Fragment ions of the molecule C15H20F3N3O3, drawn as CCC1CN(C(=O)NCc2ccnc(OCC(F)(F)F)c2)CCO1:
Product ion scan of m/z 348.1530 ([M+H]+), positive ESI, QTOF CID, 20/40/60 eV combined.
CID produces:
# Intense (> 30 %)
348.1537, 233.0545
# Moderate (5–30 %)
213.0479, 171.0499, 133.0402, 116.1073
# Faint (≤ 5 %)
205.0594, 150.0431, 105.0450, 90.0339
CCS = 183.2
